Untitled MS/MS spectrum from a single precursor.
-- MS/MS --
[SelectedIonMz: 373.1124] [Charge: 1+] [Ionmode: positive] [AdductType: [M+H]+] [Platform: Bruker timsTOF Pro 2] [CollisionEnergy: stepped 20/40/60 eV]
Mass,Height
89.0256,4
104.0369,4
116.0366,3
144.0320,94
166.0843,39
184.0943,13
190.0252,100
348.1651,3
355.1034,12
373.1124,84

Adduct [M+H]+ -> M = 373.1124 - 1.0073 = 372.1051 Da
130 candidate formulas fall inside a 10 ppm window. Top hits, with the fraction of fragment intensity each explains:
C15H15F3N4O4 +1.6 ppm, 99%
C13H12N10O4 +2.2 ppm, 99%
C11H17N8O5P -2.2 ppm, 99%
C15H15F3N4O4 or C13H12N10O4? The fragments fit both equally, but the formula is C15H15F3N4O4 (+1.6 ppm, RDBE 9).
Fragment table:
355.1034 C15H14F3N4O3+, loss of water (H2O)
190.0252 C8H4N3O3+, loss of C7H12F3NO
184.0943 C7H13F3NO+, loss of C8H3N3O3
166.0843 C7H11F3N+, loss of C8H5N3O4
144.0320 C8H4N2O+, loss of C7H12F3N2O3
Matched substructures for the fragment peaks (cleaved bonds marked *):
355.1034 *CC1CN(C(=O)c2n[nH]c3ccc([N+](=O)[O-])cc23)CCC1C(F)(F)F
190.0252 *C(=O)c1n[nH]c2ccc([N+](=O)[O-])cc12
184.0943 *N1CCC(C(F)(F)F)C(CO)C1
166.0843 *CC1CN(*)CCC1C(F)(F)F
The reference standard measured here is [1-(5-nitro-1H-indazole-3-carbonyl)-4-(trifluoromethyl)piperidin-3-yl]methanol, C15H15F3N4O4, O=C(c1n[nH]c2ccc([N+](=O)[O-])cc12)N1CCC(C(F)(F)F)C(CO)C1.
